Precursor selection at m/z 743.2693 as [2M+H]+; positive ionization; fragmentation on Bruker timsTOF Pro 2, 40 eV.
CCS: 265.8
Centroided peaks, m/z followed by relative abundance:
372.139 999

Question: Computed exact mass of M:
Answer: 371.1304
Question: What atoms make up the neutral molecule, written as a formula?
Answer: C19H21N3O3S
